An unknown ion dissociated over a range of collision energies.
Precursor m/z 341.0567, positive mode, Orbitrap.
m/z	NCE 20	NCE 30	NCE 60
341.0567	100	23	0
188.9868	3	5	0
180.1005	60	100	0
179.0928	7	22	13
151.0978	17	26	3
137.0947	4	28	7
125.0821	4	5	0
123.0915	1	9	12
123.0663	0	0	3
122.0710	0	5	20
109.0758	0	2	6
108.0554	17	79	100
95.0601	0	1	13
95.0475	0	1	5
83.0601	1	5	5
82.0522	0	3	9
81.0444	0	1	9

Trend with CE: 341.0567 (C14H15Cl2N4O2+) dominant early, 108.0554 (C5H6N3+) dominant late.
Which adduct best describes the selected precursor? [M+H]+. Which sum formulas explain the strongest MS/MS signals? 180.1005 C8H12N4O+; 179.0928 C8H11N4O+; 151.0978 C7H11N4+; 108.0554 C5H6N3+. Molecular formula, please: C14H14Cl2N4O2. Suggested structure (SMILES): CC(Oc1cc(Cl)ccc1Cl)C(=O)NN=Cc1ccnn1C.
